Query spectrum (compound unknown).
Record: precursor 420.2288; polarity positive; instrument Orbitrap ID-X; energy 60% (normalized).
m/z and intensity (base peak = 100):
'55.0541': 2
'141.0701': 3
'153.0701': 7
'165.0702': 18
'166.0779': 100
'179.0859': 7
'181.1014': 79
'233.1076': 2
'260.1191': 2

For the [M+H]+ case the neutral comes to 420.2288 - 1.0073 = 419.2215 Da.
Mass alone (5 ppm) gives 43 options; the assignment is C25H29N3O3, error +1.5 ppm, RDBE 13.
Can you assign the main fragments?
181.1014 C14H13+, loss of C11H17N3O3
179.0859 C14H11+, loss of C11H19N3O3
166.0779 C13H10+, loss of C12H20N3O3
165.0702 C13H9+, loss of C12H21N3O3
153.0701 C12H9+, loss of C13H21N3O3
Portions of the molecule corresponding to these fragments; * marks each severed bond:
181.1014 *Cc1cccc(-c2ccccc2)c1C
179.0859 *Cc1cccc(-c2ccccc2)c1C
166.0779 *c1cccc(-c2ccccc2)c1C
165.0702 *c1cccc(-c2ccccc2)c1C
Candidate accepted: COc1nc(OCc2cccc(-c3ccccc3)c2C)ccc1CNCCNC(C)=O, C25H29N3O3.
Chemical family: Biphenyls and derivatives
